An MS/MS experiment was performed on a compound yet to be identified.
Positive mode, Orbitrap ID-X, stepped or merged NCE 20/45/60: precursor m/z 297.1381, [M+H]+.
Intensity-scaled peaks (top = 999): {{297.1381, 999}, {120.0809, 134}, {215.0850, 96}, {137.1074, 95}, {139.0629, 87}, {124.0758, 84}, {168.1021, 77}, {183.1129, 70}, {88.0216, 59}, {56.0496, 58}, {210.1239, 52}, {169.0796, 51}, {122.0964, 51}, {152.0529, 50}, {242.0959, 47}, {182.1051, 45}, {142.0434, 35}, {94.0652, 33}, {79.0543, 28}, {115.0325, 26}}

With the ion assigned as [M+H]+, the free molecule has mass 297.1381 - 1.0073 = 296.1308.
With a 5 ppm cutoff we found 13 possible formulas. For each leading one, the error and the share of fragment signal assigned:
C13H20N4O2S +0.4 ppm, 100%
C11H22FN2O4P +2.4 ppm, 57%
C10H21FN4O3S -3.4 ppm, 76%
C10H18F2N4O4 +4.1 ppm, 56%
The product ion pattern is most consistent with C13H20N4O2S (mass error +0.4 ppm, RDBE 6).
Interpretation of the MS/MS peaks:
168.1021 C9H14NO2+, loss of C4H7N3S
139.0629 C7H9NO2+, loss of C6H12N3S
137.1074 C8H13N2+, loss of C5H8N2O2S
124.0758 C7H10NO+, loss of C6H11N3OS
120.0809 C8H10N+, loss of C5H11N3O2S
Interpreted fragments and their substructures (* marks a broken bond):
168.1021 *CCC1(CC*)CC(O)CNC1=O
Answer: C13H20N4O2S, n1c(CC)nsc1N1CCC2(CC1)CC(O)CNC2=O
